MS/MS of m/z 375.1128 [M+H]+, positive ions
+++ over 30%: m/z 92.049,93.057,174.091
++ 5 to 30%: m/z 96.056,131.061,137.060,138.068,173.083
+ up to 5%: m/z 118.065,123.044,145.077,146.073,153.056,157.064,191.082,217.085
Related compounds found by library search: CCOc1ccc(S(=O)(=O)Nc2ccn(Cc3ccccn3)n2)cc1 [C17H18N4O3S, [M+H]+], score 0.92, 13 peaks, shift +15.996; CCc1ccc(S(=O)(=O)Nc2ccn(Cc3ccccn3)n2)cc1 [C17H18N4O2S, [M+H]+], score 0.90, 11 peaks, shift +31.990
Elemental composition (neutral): C17H18N4O4S
Annotated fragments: 173.083 C9H9N4+; 137.060 C8H9O2+; 96.056 C4H6N3+; 93.057 C6H7N+; 92.049 C6H6N+
Identify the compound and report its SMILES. n1ccccc1Cn1ccc(NS(=O)(=O)c2ccc(OC)c(OC)c2)n1
State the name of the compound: 3,4-dimethoxy-N-{1-[(pyridin-2-yl)methyl]-1H-pyrazol-3-yl}benzene-1-sulfonamide
MS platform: Bruker timsTOF Pro 2
Which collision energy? 40 eV
Collision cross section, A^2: 187.4
